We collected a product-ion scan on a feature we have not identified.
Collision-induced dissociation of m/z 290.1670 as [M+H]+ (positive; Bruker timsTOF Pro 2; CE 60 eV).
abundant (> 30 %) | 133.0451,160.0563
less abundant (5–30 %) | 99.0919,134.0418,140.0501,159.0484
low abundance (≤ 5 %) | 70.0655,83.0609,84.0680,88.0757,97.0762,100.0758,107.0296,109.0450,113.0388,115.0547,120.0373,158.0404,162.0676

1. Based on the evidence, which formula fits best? C16H20FN3O
2. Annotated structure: OCCN1CCN(Cc2cc(F)cc3cccnc23)CC1
3. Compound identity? 2-{4-[(6-fluoroquinolin-8-yl)methyl]piperazin-1-yl}ethan-1-ol
